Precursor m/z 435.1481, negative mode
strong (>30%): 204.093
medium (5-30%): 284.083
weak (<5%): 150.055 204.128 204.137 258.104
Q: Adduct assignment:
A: [M-H]-
Q: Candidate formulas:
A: C20H30F2O4S2 (0.0 ppm), C16H27ClFN6O3P (-0.2 ppm), C20H22F2N4O5 (-1.0 ppm), C23H21FN4O4 (+1.6 ppm), C21H26FN2O5P (-2.2 ppm); 109 CHNOPSFCl formulas within 5 ppm
Q: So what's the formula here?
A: C23H21FN4O4
Q: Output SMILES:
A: CCc1c(-c2ccc(F)cc2)nn2c1NC(=O)C2CC(=O)Nc1ccccc1C(=O)OC
Q: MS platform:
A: Orbitrap ID-X
Q: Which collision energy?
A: 30% (normalized)
